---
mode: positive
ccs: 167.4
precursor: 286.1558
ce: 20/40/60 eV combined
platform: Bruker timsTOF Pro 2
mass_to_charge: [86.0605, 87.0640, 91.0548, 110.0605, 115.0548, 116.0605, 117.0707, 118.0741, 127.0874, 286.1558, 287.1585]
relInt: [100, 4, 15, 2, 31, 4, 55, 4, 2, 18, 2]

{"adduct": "[M+H]+", "neutral_mass": "285.1477", "formula": "C16H19N3O2", "smiles": "CCc1onc(C)c1NC(=O)NC1Cc2ccccc2C1"}
